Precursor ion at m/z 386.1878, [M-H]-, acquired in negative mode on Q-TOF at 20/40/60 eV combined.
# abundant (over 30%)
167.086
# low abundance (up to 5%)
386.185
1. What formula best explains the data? C24H25N3O2
2. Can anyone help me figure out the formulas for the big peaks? 167.086 C13H11-
3. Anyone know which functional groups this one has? amide; benzene ring; pyridine; morpholine
4. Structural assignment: O=C(Cc1ccc(-c2ccccc2)cc1)NCc1cccnc1N1CCOCC1
